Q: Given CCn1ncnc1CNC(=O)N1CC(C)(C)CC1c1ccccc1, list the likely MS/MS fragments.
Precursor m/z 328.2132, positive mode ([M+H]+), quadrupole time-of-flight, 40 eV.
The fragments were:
m/z | Rel. Int. | Annotation
202.1231 | 7 | C13H16NO+
176.1439 | 14 | C12H18N+
174.1282 | 8 | C12H16N+
159.1173 | 51 | C12H15+
153.0775 | 53 | C6H9N4O+
145.1016 | 5 | C11H13+
131.0861 | 7 | C10H11+
127.0981 | 7 | C5H11N4+
125.0464 | 5 | C4H5N4O+
117.0703 | 100 | C9H9+
115.0549 | 5 | C9H7+
110.0718 | 82 | C5H8N3+
105.0342 | 4 | C7H5O+
97.0655 | 4 | C6H9O+
91.0548 | 46 | C7H7+
82.0407 | 17 | C3H4N3+
